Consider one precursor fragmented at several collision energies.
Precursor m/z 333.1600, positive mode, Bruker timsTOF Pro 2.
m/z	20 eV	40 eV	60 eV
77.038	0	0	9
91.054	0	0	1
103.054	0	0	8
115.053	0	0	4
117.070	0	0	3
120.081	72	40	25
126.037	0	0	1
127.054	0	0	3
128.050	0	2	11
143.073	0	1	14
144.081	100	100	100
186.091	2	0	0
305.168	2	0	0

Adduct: [M+H-NH3]+
Which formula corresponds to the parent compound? C21H23N3O2
2D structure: Cn1cc(CCC(=O)NC(C)(C(N)=O)c2ccccc2)c2ccccc21
